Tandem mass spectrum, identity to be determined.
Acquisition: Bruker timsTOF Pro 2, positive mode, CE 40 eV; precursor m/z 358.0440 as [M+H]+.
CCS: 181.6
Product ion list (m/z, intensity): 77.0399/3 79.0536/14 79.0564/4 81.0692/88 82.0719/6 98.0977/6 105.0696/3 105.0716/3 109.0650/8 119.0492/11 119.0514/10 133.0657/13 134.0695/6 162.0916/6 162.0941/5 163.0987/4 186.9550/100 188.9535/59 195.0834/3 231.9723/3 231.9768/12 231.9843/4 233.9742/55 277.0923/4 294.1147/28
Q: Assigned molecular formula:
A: C15H17BrFNO3
Q: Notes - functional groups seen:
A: carboxylic acid; amide; benzene ring; aryl fluoride; aryl bromide
Q: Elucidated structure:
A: O=C(Cc1ccc(F)c(Br)c1)NC1CCC(C(=O)O)CC1
